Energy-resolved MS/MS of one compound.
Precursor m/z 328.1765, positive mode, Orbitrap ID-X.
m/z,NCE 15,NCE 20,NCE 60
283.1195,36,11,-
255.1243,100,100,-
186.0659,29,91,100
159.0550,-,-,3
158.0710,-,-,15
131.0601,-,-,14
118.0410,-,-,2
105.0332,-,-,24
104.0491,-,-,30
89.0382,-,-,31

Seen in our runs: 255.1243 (C14H15N4O+) tops the low-energy scan, 186.0659 (C10H8N3O+) tops the high-energy scan.
- What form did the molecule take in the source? [M+H]+
- Annotated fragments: 283.1195 C15H15N4O2+; 255.1243 C14H15N4O+; 186.0659 C10H8N3O+; 158.0710 C9H8N3+; 131.0601 C8H7N2+; 105.0332 C7H5O+; 104.0491 C7H6N+; 89.0382 C7H5+
- Formula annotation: C17H21N5O2
- Top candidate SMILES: CN(C)C(=O)C1CCCN1C(=O)c1ccc(Cn2cncn2)cc1
